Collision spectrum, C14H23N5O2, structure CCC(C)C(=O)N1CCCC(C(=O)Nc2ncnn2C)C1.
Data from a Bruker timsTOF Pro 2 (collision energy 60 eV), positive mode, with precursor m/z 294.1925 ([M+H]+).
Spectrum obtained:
s, >30%: 99.0669 [C3H7N4+]; 84.0812 [C5H10N+] | m, 5-30%: 125.0458 [C4H5N4O+]; 112.0760 [C6H10NO+]; 111.0667 [C4H7N4+] | w, <5%: 69.0702 [C5H9+]; 67.0546 [C5H7+]
CCS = 164.5
